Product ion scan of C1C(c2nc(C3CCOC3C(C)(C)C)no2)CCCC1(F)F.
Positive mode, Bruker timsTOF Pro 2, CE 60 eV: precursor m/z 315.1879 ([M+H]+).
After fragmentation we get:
STRONG (over 30%): 123.0924, 99.0609 [C6H8F+], 79.0544 [C6H7+], 77.0386 [C6H5+]
MEDIUM (5 to 30%): 152.1087, 136.0984 [C8H12N2+], 135.0918 [C8H11N2+], 121.0754 [C7H9N2+], 109.1009 [C8H13+], 109.0761 [C6H9N2+], 108.0817, 107.0855 [C8H11+], 94.0655, 84.0809, 81.0703 [C6H9+], 67.0551 [C5H7+]
Collision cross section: 170.4
